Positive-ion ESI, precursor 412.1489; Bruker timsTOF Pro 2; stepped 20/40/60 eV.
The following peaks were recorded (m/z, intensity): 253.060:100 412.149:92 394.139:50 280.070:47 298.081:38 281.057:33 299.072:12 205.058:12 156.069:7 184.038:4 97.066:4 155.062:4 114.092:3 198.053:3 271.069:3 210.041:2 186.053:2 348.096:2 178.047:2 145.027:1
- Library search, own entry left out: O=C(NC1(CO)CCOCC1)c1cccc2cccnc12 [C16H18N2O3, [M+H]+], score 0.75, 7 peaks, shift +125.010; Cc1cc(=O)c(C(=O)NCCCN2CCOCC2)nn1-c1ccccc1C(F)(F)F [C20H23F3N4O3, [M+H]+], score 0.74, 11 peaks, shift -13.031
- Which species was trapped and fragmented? [M+H]+
- Which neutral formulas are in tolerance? C11H27F2N5O5S2 (-1.3 ppm), C19H20F3N3O4 (+2.5 ppm), C12H23F2N9OS2 (-4.6 ppm), C16H22ClF4N5O (-8.0 ppm); 161 CHNOPSFCl formulas within 10 ppm
- Assigned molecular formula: C19H20F3N3O4
- Any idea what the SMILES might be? Cc1cc(=O)c(C(=O)NC2(CCO)CCOC2)nn1-c1cccc(C(F)(F)F)c1
